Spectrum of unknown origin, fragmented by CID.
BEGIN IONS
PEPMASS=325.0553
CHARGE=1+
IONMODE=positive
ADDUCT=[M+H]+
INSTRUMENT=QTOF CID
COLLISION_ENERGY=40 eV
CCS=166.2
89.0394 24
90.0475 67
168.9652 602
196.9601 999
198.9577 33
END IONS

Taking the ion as [M+H]+, the neutral mass is 325.0553 - 1.0073 = 324.0480 Da.
Allowing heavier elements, C14H17BrN2O2 fits at +2.1 ppm (RDBE 7).
Which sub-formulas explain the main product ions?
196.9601 C8H6BrO+, loss of C6H12N2O
168.9652 C7H6Br+, loss of C7H12N2O2
90.0475 C7H6+, loss of C7H12BrN2O2
Structural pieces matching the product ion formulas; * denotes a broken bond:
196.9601 *C(=O)c1ccc(Br)cc1C
168.9652 *c1ccc(Br)cc1C
90.0475 *c1ccc(*)c(C)c1
Formula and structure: C14H17BrN2O2; Cc1cc(Br)ccc1C(=O)N1CC(C)C(C(N)=O)C1
